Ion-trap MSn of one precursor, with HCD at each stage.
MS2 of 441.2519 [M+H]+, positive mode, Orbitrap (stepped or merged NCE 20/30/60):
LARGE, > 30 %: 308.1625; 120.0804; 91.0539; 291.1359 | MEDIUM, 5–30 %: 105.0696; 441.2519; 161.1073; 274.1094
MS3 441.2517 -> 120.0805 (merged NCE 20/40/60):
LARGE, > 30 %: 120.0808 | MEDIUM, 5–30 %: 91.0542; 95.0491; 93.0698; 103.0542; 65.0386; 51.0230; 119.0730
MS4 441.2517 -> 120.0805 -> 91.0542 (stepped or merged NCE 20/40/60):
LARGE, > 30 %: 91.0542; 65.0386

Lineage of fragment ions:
C25H29N8+ -(C17H19N7)-> C8H10N+ -(CH3N)-> C7H7+
Anyone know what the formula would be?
C25H28N8
Give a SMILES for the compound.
NCc1cccc(CNc2ncnc3c(N4CCN(Cc5ccccc5)CC4)ncnc23)c1
